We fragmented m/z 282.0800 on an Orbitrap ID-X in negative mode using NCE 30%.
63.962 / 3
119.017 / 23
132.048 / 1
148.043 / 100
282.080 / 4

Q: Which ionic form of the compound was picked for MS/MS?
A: [M-H]-
Q: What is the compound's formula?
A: C13H17NO4S
Q: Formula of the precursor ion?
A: C13H16NO4S-
Q: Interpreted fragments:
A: 148.043 C5H10NO2S-, 119.017 C4H7O2S-
Q: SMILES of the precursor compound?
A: CN(Cc1ccc(C(=O)O)cc1)S(=O)(=O)CC1CC1
